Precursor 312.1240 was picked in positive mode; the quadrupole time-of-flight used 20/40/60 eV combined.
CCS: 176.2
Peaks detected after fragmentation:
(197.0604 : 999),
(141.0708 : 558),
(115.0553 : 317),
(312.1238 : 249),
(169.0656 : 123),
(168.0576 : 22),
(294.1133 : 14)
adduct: [M+H]+
formula: C18H17NO4
smiles: O=C(O)C1CCN(C(=O)c2cccc(Oc3ccccc3)c2)C1
